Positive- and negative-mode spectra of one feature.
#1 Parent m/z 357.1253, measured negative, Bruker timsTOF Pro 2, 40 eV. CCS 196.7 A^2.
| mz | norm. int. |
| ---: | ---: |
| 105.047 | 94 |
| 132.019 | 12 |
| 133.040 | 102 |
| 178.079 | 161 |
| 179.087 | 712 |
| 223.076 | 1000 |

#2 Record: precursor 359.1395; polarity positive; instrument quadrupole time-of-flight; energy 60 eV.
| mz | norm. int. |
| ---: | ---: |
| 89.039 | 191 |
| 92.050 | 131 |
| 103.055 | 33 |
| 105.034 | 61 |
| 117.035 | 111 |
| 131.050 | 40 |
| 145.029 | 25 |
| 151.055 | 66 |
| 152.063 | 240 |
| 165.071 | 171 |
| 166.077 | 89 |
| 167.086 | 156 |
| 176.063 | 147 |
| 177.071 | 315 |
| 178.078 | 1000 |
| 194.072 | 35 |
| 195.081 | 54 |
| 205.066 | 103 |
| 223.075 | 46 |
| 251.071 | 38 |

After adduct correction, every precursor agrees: 358.1326 from 357.1253 as [M-H]-, 358.1322 from 359.1395 as [M+H]+.
1. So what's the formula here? C22H18N2O3
2. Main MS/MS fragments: from the [M+H]+ precursor, 178.078 C14H10+, 177.071 C14H9+, 167.086 C13H11+, 165.071 C13H9+, 89.039 C7H5+
3. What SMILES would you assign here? O=C(NCc1ccccn1)c1ccc2c(c1)CC(c1ccccc1)OC2=O
